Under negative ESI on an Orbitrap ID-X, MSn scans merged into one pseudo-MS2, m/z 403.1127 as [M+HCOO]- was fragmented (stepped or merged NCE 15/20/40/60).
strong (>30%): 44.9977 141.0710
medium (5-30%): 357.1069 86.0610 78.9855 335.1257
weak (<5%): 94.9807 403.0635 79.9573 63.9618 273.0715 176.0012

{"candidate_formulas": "C22H18N2OS (+1.4 ppm), C11H18ClF3N6O2 (+3.7 ppm), C13H24ClFN2O4S (+4.4 ppm); 52 CHNOPSFCl formulas within 5 ppm", "formula": "C22H18N2OS", "fragments": "357.1069 C22H17N2OS-; 141.0710 C11H9-; 79.9573 O3S-", "smiles": "O=C(Cc1cccc2ccccc12)NCc1cncc(-c2ccsc2)c1"}
